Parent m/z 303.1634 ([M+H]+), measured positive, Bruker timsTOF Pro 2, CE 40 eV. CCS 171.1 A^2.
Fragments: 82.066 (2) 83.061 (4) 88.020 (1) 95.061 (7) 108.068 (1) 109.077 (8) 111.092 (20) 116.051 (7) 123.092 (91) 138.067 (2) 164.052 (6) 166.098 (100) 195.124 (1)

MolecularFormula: C13H20F2N4O2. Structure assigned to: (3S)-3-(difluoromethoxy)-N-[(3-ethyl-1-methyl-1H-pyrazol-4-yl)methyl]pyrrolidine-1-carboxamide. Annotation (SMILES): CCc1nn(C)cc1CNC(=O)N1CCC(OC(F)F)C1.
